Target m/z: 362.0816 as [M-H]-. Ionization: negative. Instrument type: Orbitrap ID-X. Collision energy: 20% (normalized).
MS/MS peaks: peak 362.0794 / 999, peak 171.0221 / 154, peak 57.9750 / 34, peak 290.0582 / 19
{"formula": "C16H17N3O5S", "smiles": "c1(NC(=O)C2CC(=O)N(Cc3ccco3)C2)nc(C(=O)OCC)cs1"}
